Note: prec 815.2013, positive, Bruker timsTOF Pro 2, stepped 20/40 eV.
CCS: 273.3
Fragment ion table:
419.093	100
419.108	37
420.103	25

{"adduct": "[2M+Na]+", "neutral_mass": "396.1049", "formula": "C18H25BrN2O3"}
